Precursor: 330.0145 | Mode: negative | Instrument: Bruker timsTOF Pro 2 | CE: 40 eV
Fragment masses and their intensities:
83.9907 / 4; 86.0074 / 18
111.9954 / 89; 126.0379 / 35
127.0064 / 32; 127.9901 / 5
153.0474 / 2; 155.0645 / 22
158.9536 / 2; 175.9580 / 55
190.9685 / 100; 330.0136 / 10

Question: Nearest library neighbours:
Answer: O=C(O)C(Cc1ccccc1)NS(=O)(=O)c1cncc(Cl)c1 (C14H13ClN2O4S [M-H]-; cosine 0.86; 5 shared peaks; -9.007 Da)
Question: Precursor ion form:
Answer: [M-H]-
Question: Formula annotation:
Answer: C12H14ClN3O2S2
Question: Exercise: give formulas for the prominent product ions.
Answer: 190.9685 C5H4ClN2O2S-; 175.9580 C5H3ClNO2S-; 155.0645 C7H11N2S-; 126.0379 C6H8NS-; 111.9954 C5H3ClN-; 86.0074 C3H4NS-; 83.9907 C3H2NS-
Question: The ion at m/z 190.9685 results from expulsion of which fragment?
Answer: C7H9NS
Question: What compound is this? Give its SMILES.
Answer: CC(C)c1nc(CNS(=O)(=O)c2cncc(Cl)c2)cs1
